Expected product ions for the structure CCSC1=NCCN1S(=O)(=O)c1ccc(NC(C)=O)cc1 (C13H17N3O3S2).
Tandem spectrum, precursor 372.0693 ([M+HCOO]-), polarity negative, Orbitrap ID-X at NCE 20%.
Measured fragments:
Abundant, over 30%: 326.062 [C13H16N3O3S2-] | Less abundant, 5 to 30%: 149.047, 197.014 | Low abundance, up to 5%: 79.957
